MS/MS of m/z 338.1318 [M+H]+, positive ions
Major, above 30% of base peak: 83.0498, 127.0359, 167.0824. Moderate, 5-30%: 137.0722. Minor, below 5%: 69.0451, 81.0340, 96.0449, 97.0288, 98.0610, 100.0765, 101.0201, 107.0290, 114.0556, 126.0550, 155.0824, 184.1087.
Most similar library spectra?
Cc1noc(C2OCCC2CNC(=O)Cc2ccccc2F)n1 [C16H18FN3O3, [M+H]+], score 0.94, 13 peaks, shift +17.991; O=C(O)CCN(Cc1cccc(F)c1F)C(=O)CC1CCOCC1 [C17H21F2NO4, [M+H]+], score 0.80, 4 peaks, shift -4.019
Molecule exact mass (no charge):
337.1238
Which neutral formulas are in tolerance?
C16H17F2N3O3 (+2.2 ppm), C9H14F3N9O2 (+6.7 ppm), C14H25FNO3PS (-9.4 ppm); 59 CHNOPSFCl formulas within 10 ppm
Best-fit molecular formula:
C16H17F2N3O3
Assigned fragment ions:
127.0359 C7H5F2+, 97.0288 C5H5O2+, 83.0498 C5H7O+
Structure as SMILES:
Cc1noc(C2OCCC2CNC(=O)Cc2cccc(F)c2F)n1
Compound:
2-(2,3-difluorophenyl)-N-{[(2S,3S)-2-(3-methyl-1,2,4-oxadiazol-5-yl)oxolan-3-yl]methyl}acetamide
Instrument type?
Bruker timsTOF Pro 2
Energy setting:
40 eV
CCS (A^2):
172.8
